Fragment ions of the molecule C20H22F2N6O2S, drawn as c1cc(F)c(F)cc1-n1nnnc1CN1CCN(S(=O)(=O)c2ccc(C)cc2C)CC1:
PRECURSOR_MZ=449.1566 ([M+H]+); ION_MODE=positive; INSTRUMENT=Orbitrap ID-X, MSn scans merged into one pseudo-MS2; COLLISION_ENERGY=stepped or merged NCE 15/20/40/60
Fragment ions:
       MZ     Abund       ion
  267.116       100 C13H19N2O2S+
   97.076        46   C5H9N2+
  105.070        20     C8H9+
   56.049        13    C3H6N+
   83.060         8   C4H7N2+
  123.080         8
   98.084         7  C5H10N2+
   79.054         7
